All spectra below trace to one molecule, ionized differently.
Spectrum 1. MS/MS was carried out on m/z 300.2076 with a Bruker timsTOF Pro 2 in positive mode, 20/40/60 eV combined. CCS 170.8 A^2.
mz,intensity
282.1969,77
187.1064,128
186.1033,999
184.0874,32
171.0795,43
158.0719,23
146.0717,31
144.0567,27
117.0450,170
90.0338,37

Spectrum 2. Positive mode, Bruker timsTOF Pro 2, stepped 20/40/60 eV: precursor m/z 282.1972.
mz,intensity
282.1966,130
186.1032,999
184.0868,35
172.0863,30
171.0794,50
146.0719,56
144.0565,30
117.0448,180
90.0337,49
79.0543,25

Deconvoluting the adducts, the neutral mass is 299.2003 from 300.2076 as [M+H]+; 299.2005 from 282.1972 as [M+H-H2O]+.
{"formula": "C18H25N3O", "fragments": "from the [M+H]+ precursor, 282.1969 C18H24N3+, 186.1033 C11H12N3+, 184.0874 C11H10N3+, 117.0450 C7H5N2+, 90.0338 C6H4N+", "smiles": "Cc1ccc(N2CCCC2C2CCCCC2(C)O)nc1C#N"}
